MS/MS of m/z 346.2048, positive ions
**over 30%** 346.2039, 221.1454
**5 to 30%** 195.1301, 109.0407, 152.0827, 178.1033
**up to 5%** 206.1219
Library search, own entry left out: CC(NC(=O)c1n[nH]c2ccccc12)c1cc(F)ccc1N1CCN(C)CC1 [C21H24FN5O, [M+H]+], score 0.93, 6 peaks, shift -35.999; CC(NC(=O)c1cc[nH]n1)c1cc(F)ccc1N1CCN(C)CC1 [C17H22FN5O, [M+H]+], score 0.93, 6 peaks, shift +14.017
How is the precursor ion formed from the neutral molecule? [M+H]+
Formulas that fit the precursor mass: C18H24FN5O (+3.0 ppm), C15H30F3NO2S (+7.5 ppm), C9H28ClN9O3 (-8.2 ppm); 25 CHNOPSFCl formulas within 10 ppm
Formula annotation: C18H24FN5O
Major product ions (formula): 221.1454 C13H18FN2+, 195.1301 C11H16FN2+, 178.1033 C11H13FN+, 152.0827 C7H10N3O+, 109.0407 C5H5N2O+
IHD? 9
Best-matching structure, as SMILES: Cc1[nH]ncc1C(=O)NC(C)c1cc(F)ccc1N1CCN(C)CC1
MS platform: Bruker timsTOF Pro 2
CE: 20 eV
Collision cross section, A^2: 182.7
